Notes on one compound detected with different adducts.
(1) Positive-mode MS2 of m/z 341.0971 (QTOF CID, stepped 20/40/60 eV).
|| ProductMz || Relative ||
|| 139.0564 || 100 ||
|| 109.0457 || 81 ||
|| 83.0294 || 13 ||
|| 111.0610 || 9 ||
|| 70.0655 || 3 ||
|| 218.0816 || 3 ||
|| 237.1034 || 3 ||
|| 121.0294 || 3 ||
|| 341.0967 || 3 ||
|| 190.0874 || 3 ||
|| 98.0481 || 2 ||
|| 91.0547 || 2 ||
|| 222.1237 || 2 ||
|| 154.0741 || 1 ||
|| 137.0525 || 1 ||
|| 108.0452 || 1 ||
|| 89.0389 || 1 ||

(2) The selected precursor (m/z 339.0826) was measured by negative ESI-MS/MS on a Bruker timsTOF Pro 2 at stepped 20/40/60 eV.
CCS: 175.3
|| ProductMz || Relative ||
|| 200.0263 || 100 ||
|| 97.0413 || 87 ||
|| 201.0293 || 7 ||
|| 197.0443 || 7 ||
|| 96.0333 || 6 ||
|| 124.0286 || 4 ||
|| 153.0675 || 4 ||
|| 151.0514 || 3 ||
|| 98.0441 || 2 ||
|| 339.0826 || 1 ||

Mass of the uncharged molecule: 340.0898 from 341.0971 as [M+H]+; 340.0899 from 339.0826 as [M-H]-.
Question: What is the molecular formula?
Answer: C15H17FN2O4S
Question: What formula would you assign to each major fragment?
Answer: from the [M+H]+ precursor, 139.0564 C8H8FO+; 111.0610 C7H8F+; 109.0457 C7H6F+; 83.0294 C5H4F+
Question: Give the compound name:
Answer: 2-[(5-fluoro-2-methoxyphenyl)methanesulfinyl]-N-(3-methyl-1,2-oxazol-5-yl)propanamide
Question: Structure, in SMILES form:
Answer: COc1ccc(F)cc1CS(=O)C(C)C(=O)Nc1cc(C)no1
